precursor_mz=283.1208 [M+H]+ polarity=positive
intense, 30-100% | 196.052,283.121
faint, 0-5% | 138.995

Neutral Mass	282.1135
Formula	C14H19ClN2O2
Fragments	196.052 C10H11ClNO+; 138.995 C7H4ClO+
Class	Benzenoids > Benzene and substituted derivatives > Benzoic acids and derivatives
Smiles	O=C(NCCCN1CCOCC1)c1ccc(Cl)cc1
Name	Eprobemide
Instrument	Orbitrap ID-X
Collision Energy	NCE 20%
